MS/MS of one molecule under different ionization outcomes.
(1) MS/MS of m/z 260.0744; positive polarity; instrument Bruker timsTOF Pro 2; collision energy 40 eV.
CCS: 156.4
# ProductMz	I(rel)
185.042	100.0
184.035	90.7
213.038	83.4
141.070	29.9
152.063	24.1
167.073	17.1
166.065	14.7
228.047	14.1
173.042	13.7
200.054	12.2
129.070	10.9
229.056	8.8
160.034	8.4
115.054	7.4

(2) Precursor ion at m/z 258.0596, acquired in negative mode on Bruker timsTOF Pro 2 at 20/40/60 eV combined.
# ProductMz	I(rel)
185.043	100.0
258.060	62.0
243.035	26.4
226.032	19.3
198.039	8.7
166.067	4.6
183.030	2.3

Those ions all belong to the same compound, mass 259.0671 from 260.0744 as [M+H]+, 259.0669 from 258.0596 as [M-H]-.
Question: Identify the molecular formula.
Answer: C14H13NO2S
Question: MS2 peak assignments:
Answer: from the [M+H]+ precursor, 228.047 C13H10NOS+; 213.038 C13H9OS+; 185.042 C12H9S+; 184.035 C12H8S+; 173.042 C11H9S+
Question: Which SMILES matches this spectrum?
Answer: CONC(=O)c1cc2c(s1)-c1ccccc1CC2
